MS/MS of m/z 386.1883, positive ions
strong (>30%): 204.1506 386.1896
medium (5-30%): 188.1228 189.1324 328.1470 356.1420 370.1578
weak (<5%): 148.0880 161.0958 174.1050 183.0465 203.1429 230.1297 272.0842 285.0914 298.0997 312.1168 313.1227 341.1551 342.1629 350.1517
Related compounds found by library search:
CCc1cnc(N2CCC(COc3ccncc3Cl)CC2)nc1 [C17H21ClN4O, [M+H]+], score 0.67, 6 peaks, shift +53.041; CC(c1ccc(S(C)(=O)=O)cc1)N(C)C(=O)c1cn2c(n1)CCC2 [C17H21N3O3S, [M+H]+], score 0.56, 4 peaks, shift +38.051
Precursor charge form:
[M+H]+
Determine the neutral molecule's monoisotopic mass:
385.1802
Possible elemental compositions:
C21H24FN3O3 (+2.2 ppm), C11H25F2N9O2S (-2.5 ppm), C16H30F3N3S2 (-6.0 ppm), C16H27N5O4S (+6.9 ppm), C18H25F6NO (-7.8 ppm); 74 CHNOPSFCl formulas within 10 ppm
Predicted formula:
C21H24FN3O3
Main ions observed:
370.1578 C20H21FN3O3+; 356.1420 C19H19FN3O3+; 328.1470 C18H19FN3O2+
Compute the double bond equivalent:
11
Give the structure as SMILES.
COc1ccc(F)c(C(=O)Nc2ccc3c(c2)nc(C(C)(C)C)n3C)c1OC
Which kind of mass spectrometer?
Bruker timsTOF Pro 2
Which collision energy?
20/40/60 eV combined
Collision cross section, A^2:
202.1
